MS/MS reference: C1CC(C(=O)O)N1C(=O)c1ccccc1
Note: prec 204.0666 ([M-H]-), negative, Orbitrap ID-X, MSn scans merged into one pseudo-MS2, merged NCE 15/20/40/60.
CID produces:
           M/Z  intensity [%]     annotation
        41.998              6           CNO-
        52.019              2         C3H2N-
        54.035              9         C3H4N-
        55.019              5         C3H3O-
        68.014             13        C3H2NO-
        71.013             85        C3H3O2-
        82.030              8        C4H4NO-
       120.045              5        C7H6NO-
       133.066             25         C9H9O-
       142.066             14        C10H8N-
       160.076            100      C10H10NO-
       204.066             26     C11H10NO3-
